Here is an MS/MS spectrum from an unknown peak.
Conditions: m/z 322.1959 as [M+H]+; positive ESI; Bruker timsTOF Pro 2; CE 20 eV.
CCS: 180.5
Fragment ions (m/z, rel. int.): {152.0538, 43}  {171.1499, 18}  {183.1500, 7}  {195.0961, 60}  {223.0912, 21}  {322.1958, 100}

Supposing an [M+H]+ ion, M works out to 322.1959 - 1.0073 = 321.1886 Da.
For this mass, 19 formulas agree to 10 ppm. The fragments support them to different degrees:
C17H27N3OS +3.5 ppm, 100%
C16H29ClFNO2 +4.8 ppm, 54%
C15H29FNO3P +5.3 ppm, 54%
C10H24FN9S +8.4 ppm, 70%
m/z 171.1499 fits C9H19N2O+ from C17H27N3OS but has no sub-formula in C10H24FN9S.
Best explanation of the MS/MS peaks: C17H27N3OS (+3.5 ppm, RDBE 6).
Assign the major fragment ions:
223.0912 C11H15N2OS+, loss of C6H13N
195.0961 C10H15N2S+, loss of C7H13NO
183.1500 C10H19N2O+, loss of C7H9NS
171.1499 C9H19N2O+, loss of C8H9NS
152.0538 C8H10NS+, loss of C9H18N2O
These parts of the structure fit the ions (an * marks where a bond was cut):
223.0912 *C(=O)CN(C)Cc1nc2c(s1)CCCC2
195.0961 *CN(C)Cc1nc2c(s1)CCCC2
183.1500 *CN(C)CC(=O)N1CCCC(C)C1
171.1499 *N(C)CC(=O)N1CCCC(C)C1
This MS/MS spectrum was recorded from C(C(=O)N1CCCC(C)C1)N(C)Cc1nc2c(s1)CCCC2, which has the formula C17H27N3OS.
